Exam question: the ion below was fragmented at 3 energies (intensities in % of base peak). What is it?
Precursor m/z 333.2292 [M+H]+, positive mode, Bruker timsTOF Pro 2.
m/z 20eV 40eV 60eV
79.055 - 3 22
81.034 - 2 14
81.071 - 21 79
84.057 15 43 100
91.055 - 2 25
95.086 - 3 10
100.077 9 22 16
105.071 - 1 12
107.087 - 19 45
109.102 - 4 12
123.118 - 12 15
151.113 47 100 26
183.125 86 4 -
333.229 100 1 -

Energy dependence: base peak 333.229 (C18H29N4O2+) at low CE -> 84.057 (C3H6N3+) at high CE.
For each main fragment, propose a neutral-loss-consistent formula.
183.125 C8H15N4O+; 151.113 C10H15O+; 123.118 C9H15+; 109.102 C8H13+; 107.087 C8H11+; 105.071 C8H9+; 100.077 C5H10NO+; 95.086 C7H11+
Proposed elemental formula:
C18H28N4O2
What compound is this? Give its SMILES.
C1(C)(C)CCC(=CC(=O)N2CC(OC)CC2c2nncn2C)CC1
